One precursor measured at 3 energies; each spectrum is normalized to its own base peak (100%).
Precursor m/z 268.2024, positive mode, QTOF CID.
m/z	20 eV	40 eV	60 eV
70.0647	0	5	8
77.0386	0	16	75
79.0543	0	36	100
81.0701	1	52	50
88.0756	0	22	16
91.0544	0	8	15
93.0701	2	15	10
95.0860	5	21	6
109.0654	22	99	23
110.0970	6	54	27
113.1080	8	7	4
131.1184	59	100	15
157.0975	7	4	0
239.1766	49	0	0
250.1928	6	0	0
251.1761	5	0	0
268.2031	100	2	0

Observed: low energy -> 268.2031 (C14H26N3O2+) base peak; high energy -> 79.0543 (C6H7+) base peak.
Q: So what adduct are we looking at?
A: [M+H]+
Q: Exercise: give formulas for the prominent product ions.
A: 239.1766 C13H23N2O2+, 131.1184 C6H15N2O+, 110.0970 C7H12N+, 109.0654 C7H9O+, 95.0860 C7H11+, 93.0701 C7H9+, 91.0544 C7H7+, 88.0756 C4H10NO+
Q: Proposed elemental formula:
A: C14H25N3O2
Q: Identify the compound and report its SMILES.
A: O=C(C1NCC12CCCC2)N1CCN(CCO)CC1
